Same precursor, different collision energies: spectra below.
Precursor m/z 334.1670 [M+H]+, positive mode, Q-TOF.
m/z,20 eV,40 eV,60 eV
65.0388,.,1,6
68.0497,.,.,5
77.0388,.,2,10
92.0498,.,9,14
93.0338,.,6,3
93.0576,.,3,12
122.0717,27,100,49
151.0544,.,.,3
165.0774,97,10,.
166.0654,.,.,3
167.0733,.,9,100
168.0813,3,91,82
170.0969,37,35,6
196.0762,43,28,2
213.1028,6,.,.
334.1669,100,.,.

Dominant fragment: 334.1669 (C19H20N5O+) at low energy, 167.0733 (C12H9N+) at high energy.
FRAGMENTS: 196.0762 C13H10NO+, 170.0969 C12H12N+, 168.0813 C12H10N+, 167.0733 C12H9N+, 165.0774 C7H9N4O+, 122.0717 C6H8N3+, 93.0576 C6H7N+, 92.0498 C6H6N+
FORMULA: C19H19N5O
SMILES: O=C(NC1CCCn2ncnc21)N(c1ccccc1)c1ccccc1
